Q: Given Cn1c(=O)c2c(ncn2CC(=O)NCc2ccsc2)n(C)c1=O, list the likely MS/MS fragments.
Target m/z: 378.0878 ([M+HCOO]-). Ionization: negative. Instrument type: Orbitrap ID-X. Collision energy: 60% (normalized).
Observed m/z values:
mz              norm. int. (%)
136.0508        100
179.0564        96
44.9976         18
164.0332        6
61.9878         4
138.0011        4
79.0295         3
41.9980         2
